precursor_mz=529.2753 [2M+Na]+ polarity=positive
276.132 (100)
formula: C12H19N3O3
smiles: CCC(C)(CC(=O)OC)NC(=O)c1cc(C)n[nH]1
name: methyl 3-methyl-3-[(3-methyl-1H-pyrazol-5-yl)formamido]pentanoate
instrument: Bruker timsTOF Pro 2
collision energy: 40 eV
ccs: 228.3
